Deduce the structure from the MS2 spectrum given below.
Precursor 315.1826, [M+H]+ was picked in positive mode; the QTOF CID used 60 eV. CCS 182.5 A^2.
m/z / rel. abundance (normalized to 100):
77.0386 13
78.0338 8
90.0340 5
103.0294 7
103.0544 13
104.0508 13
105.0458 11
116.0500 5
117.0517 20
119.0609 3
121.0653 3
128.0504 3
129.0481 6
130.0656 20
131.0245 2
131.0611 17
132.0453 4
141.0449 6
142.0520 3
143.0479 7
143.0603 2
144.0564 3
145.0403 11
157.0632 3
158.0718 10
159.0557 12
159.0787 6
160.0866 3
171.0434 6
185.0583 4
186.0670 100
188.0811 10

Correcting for [M+H]+, the parent compound comes out at 315.1826 - 1.0073 = 314.1753 Da.
Within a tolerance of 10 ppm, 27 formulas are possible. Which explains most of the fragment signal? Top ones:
C15H27N2O3P -1.9 ppm, 60%
C8H24FN8O2P +3.0 ppm, 61%
C17H22N4O2 +3.3 ppm, 92%
C12H23ClN8 +6.1 ppm, 62%
Taking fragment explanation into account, C17H22N4O2 ranks highest (+3.3 ppm; RDBE 9).
Interpreting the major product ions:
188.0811 C10H10N3O+, loss of C7H13NO
186.0670 C10H8N3O+, loss of C7H15NO
159.0557 C9H7N2O+, loss of C8H16N2O
158.0718 C9H8N3+, loss of C8H15NO2
145.0403 C8H5N2O+, loss of C9H18N2O
104.0508 C7H6N+, loss of C10H17N3O2
78.0338 C5H4N+, loss of C12H19N3O2
Substructures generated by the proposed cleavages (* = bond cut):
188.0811 *C(=O)c1cn(C)nc1-c1cccnc1
186.0670 *C(=O)c1cn(C)nc1-c1cccnc1
158.0718 *c1cn(C)nc1-c1cccnc1
78.0338 *c1cccnc1
It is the C17H22N4O2 compound drawn as n1cccc(-c2nn(C)cc2C(=O)N2CCC(OCC)CC2)c1.
